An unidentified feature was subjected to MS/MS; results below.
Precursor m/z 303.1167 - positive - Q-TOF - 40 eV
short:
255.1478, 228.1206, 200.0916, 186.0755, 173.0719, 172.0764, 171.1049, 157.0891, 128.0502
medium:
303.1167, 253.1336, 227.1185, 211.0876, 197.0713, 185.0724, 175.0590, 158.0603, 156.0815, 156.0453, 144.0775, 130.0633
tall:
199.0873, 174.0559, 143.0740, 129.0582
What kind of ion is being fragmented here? [M+H]+
exact_mass_neutral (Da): 302.1089
Composition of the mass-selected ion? C16H19N2O2S+
Fragment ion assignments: 253.1336 C16H17N2O+; 199.0873 C12H11N2O+; 129.0582 C9H7N+
Label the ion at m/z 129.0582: C9H7N+
Precursor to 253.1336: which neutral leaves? H2OS
Anyone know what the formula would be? C16H18N2O2S
double_bond_equivalents: 9
Functional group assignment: amide; benzene ring; pyridine
SMILES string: n1cccc2cc(C(=O)N3CCS(=O)C(C)(C)C3)ccc12
State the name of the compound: 2,2-dimethyl-4-(quinoline-6-carbonyl)-1lambda4-thiomorpholin-1-one
